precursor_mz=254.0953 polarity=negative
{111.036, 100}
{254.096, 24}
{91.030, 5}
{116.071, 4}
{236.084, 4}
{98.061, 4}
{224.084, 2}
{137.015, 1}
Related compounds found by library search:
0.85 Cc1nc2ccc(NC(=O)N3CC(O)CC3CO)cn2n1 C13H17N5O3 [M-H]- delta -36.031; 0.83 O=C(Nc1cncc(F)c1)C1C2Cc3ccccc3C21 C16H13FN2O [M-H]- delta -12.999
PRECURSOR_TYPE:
[M-H]-
Provide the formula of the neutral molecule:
C11H14FN3O3
From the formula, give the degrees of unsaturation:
6
Structure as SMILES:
O=C(Nc1ccncc1F)N1CCOCC1CO
Which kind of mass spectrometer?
Bruker timsTOF Pro 2
Energy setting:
20/40/60 eV combined
Collision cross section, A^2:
154.2
